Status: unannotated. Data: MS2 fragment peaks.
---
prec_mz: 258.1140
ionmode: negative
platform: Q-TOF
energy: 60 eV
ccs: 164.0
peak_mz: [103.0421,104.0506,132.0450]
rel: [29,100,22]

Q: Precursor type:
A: [M-H]-
Q: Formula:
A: C15H17NO3
Q: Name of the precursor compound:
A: N-(1-benzofuran-6-yl)oxepane-4-carboxamide
Q: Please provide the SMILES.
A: O=C(Nc1ccc2ccoc2c1)C1CCCOCC1
